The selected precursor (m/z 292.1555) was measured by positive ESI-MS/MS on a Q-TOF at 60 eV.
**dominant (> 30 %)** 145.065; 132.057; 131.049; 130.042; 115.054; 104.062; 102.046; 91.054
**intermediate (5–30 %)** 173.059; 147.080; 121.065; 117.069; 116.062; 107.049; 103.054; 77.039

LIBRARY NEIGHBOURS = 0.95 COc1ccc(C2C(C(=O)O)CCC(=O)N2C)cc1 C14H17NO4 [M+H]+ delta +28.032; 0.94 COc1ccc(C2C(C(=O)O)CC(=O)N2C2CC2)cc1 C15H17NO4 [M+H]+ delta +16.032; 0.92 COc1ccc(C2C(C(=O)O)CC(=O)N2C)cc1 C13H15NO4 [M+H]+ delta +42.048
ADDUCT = [M+H]+
NEUTRAL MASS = 291.1471
FORMULA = C16H21NO4
RDBE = 7
SMILES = CCCCN1C(=O)CC(C(=O)O)C1c1ccc(OC)cc1
